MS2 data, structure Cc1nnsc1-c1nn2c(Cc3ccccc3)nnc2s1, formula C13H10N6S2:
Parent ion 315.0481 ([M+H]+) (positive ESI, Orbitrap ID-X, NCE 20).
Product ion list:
58.9949 2
70.9949 24
91.0541 9
95.9902 2
111.0010 3
169.9840 4
208.9951 6
243.0699 4
255.0698 9
287.0420 100
315.0480 8
